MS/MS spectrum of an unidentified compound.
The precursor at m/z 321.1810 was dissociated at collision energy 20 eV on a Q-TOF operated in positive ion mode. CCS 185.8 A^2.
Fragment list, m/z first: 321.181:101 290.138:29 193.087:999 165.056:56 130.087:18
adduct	[M+H]+
formula	C17H24N2O4
smiles	CCOc1ccc(C(=O)NC2CCC(=O)N(C)C2)cc1OCC
